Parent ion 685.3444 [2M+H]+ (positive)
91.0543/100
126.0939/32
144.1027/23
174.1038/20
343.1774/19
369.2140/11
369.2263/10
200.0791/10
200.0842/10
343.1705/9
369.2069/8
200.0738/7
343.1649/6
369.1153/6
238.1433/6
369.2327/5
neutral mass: 342.1692
formula: C18H22N4O3
precursor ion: C36H45N8O6+
diagnostic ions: 91.0543 = benzyl/tropylium
groups: carboxylic acid; urea; benzene ring; pyrazole
smiles: c1cccc(Cn2cc(NC(=O)NC3CCC(C(=O)O)CC3)cn2)c1
name: 4-{[(1-benzyl-1H-pyrazol-4-yl)carbamoyl]amino}cyclohexane-1-carboxylic acid
instrument: Bruker timsTOF Pro 2
collision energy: 60 eV
ccs: 267.6
